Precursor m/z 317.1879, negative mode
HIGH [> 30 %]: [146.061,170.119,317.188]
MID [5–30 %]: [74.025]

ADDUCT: [M-H]-
CANDIDATE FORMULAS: C18H26N2O3 (+2.6 ppm), C16H23FN6 (-5.2 ppm), C11H23FN8O2 (+7.5 ppm); 17 CHNOPSFCl formulas within 10 ppm
FORMULA: C18H26N2O3
PRECURSOR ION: C18H25N2O3-
RDBE: 7
NAME: 2-{2-[(2-methylcyclohexyl)oxy]acetamido}-3-phenylpropanamide
SMILES: CC1CCCCC1OCC(=O)NC(Cc1ccccc1)C(N)=O
INSTRUMENT: Bruker timsTOF Pro 2
COLLISION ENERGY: 20 eV
CCS: 179.7
